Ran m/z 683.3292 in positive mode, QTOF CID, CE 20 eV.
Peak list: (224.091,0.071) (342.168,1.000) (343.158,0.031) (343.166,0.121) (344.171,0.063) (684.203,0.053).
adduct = [2M+H]+
formula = C16H19N7O2
fragments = 342.168 C16H20N7O2+
